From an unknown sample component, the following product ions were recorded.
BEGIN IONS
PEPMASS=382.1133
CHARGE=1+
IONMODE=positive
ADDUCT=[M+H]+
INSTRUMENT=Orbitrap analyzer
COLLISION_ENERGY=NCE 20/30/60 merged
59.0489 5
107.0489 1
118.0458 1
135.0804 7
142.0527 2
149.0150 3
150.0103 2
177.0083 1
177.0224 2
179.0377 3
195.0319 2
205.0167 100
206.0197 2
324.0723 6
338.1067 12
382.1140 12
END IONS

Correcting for [M+H]+, the parent compound comes out at 382.1133 - 1.0073 = 381.1060 Da.
The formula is C19H17BClN3O3 (+2.3 ppm, RDBE 13).
MS2 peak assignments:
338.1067 C19H17ClN3O+, loss of BHO2
324.0723 C16H12BClN3O2+, loss of C3H6O
205.0167 C10H6ClN2O+, loss of C9H12BNO2
135.0804 C9H11O+, loss of C10H7BClN3O2
59.0489 C3H7O+, loss of C16H11BClN3O2
Observed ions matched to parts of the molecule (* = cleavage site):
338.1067 *c1cc(NC(=O)c2ccc(-n3cccn3)cc2Cl)ccc1C(*)(C)C
324.0723 *B(O)c1cc(NC(=O)c2ccc(-n3cccn3)cc2Cl)ccc1*
205.0167 *C(=O)c1ccc(-n2cccn2)cc1Cl
59.0489 *OC(*)(C)C
Formula C19H17BClN3O3 - structure CC1(C)OB(O)c2cc(NC(=O)c3ccc(-n4cccn4)cc3Cl)ccc21.
